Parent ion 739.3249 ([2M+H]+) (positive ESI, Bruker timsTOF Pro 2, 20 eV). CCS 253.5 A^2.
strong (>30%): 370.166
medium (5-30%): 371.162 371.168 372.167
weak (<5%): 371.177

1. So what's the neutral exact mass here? 369.1601
2. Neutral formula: C19H20FN5O2
